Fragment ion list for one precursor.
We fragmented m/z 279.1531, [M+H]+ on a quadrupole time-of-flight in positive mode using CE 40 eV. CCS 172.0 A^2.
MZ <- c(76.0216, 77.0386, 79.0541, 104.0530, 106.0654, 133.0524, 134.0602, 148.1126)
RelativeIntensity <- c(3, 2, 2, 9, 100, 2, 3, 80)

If [M+H]+ is correct, the neutral compound is 279.1531 - 1.0073 = 278.1458 Da.
Formula: C15H22N2OS, +1.9 ppm, RDBE 6 (one of 18 candidates at 10 ppm).
Sub-formulas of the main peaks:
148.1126 C10H14N+, loss of C5H9NOS
134.0602 C8H8NO+, loss of C7H15NS
106.0654 C7H8N+, loss of C8H15NOS
104.0530 C4H10NS+, loss of C11H13NO
Solution: 2-{4-[(propan-2-yl)amino]phenyl}-1-(thiomorpholin-4-yl)ethan-1-one (C15H22N2OS), SMILES CC(C)Nc1ccc(CC(=O)N2CCSCC2)cc1.
